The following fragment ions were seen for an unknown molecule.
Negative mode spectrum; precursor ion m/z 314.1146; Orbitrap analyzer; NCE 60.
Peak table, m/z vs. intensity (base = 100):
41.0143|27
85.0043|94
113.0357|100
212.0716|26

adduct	[M-H]-
fragments	212.0716 C13H10NO2-; 113.0357 C4H5N2O2-; 85.0043 C2HN2O2-; 41.0143 CHN2-
formula	C16H17N3O4
rdbe	10
groups	ester, imide, benzene ring
smiles	CCOC(=O)C1=NNC2C(=O)N(c3cc(C)ccc3C)C(=O)C12
name	ethyl 5-(2,5-dimethylphenyl)-4,6-dioxo-1,3a,4,5,6,6a-hexahydropyrrolo[3,4-c]pyrazole-3-carboxylate
